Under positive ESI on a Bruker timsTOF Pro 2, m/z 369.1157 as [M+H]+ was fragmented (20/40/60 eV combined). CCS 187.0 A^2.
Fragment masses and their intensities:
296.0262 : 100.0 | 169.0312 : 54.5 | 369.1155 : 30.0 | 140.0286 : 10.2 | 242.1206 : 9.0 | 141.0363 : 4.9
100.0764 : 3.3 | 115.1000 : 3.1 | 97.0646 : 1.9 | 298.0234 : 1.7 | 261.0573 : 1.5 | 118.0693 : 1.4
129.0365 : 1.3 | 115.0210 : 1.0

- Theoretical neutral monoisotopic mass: 368.1074
- Looking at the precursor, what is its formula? C16H22ClN4O2S+
- Major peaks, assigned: 296.0262 C12H11ClN3O2S+, 100.0764 C5H10NO+
- m/z 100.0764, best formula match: C5H10NO+
- What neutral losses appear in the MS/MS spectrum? C4H11N (diethylamine) to 296.0262
- Composition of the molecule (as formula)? C16H21ClN4O2S
- Degree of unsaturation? 8
- What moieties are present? amide; thioether; benzene ring; aryl chloride
- Write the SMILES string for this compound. CCN(CC)C(=O)CSc1nnc(COc2ccccc2Cl)n1C
- Which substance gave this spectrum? 2-({5-[(2-chlorophenoxy)methyl]-4-methyl-4H-1,2,4-triazol-3-yl}sulfanyl)-N,N-diethylacetamide
